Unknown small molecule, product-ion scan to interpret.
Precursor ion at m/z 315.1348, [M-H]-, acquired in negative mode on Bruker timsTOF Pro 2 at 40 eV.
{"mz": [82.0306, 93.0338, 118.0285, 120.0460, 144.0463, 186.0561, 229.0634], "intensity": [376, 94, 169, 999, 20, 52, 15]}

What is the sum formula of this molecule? C17H20N2O4
Tentative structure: Cc1onc(CO)c1C(=O)NC1CC(C)(C)Oc2ccccc21
